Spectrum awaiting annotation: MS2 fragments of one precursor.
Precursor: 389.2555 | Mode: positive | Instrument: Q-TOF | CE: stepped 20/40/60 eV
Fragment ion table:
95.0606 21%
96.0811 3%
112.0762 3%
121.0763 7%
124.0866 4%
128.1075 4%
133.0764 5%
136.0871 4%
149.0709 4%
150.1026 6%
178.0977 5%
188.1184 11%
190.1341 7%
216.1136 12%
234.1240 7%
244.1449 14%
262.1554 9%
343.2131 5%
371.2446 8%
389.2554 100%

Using [M+H]+, the arithmetic 389.2555 - 1.0073 gives 388.2482 Da for M.
Candidates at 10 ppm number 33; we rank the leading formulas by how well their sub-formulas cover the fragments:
C21H32N4O3 +2.0 ppm, 97%
C17H28N10O +8.9 ppm, 77%
C15H33N8O2P +4.7 ppm, 59%
Looks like C21H32N4O3 is the answer: fragments fit, +2.0 ppm, RDBE 8.
Fragment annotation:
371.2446 C21H31N4O2+, loss of water (H2O)
262.1554 C14H20N3O2+, loss of C7H13NO
244.1449 C14H18N3O+, loss of C7H15NO2
234.1240 C12H16N3O2+, loss of C9H17NO
216.1136 C12H14N3O+, loss of C9H19NO2
190.1341 C11H16N3+, loss of C10H17NO3
188.1184 C11H14N3+, loss of C10H19NO3
121.0763 C7H9N2+, loss of C14H24N2O3
95.0606 C5H7N2+, loss of C16H26N2O3
Structural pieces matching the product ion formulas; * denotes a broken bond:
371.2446 *C1(CN2CC(C(=O)N3CCOCC34CCC4)C(c3cnn(C)c3)C2)CCC1
262.1554 *C(=O)C1CN(CC2(O)CCC2)CC1c1cnn(C)c1
244.1449 *C(=O)C1CN(CC2(*)CCC2)CC1c1cnn(C)c1
216.1136 *C1CN(CC2(O)CCC2)CC1c1cnn(*)c1
We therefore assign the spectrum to Cn1cc(C2CN(CC3(O)CCC3)CC2C(=O)N2CCOCC23CCC3)cn1, a compound of formula C21H32N4O3.
